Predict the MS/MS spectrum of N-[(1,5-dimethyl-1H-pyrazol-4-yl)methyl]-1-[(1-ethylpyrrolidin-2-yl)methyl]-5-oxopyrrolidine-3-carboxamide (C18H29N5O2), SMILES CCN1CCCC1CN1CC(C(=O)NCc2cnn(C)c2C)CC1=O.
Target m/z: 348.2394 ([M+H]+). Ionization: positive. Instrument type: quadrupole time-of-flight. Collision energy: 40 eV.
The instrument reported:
(84.0814, 7)
(97.0765, 3)
(98.0970, 6)
(109.0765, 100)
(112.1127, 43)
(252.1710, 3)
(348.2400, 12)
